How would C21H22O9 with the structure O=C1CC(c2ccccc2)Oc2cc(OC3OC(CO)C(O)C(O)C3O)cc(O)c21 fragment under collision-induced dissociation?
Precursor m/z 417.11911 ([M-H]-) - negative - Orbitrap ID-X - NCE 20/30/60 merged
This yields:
255.06640 100
151.00366 13
279.06642 13
211.07692 10
417.12015 8
213.05641 8
297.07746 8
171.04542 5
119.05051 5
107.01389 4
187.07693 4
